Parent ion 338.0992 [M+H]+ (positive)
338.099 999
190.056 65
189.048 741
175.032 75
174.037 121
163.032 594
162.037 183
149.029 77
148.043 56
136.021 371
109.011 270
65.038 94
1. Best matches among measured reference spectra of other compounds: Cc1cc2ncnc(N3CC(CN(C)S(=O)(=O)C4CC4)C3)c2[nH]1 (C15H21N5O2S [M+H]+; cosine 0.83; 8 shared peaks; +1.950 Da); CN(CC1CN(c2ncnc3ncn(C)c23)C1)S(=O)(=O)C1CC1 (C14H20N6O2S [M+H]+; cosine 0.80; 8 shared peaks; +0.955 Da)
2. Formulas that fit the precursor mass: C15H19N3O2S2 (+0.2 ppm), C12H20NO8P (-2.2 ppm), C12H12FN7O4 (-4.6 ppm), C23H12FNO (+4.8 ppm); 43 CHNOPSFCl formulas within 5 ppm
3. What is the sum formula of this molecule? C15H19N3O2S2
4. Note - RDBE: 8
5. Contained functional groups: sulfonamide, benzene ring, thiazole
6. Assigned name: N-{[1-(1,3-benzothiazol-2-yl)azetidin-3-yl]methyl}-N-methylcyclopropanesulfonamide
7. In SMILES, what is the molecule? CN(CC1CN(c2nc3ccccc3s2)C1)S(=O)(=O)C1CC1
8. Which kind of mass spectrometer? Orbitrap ID-X, MSn scans merged into one pseudo-MS2
9. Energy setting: merged NCE 20/40/45/60
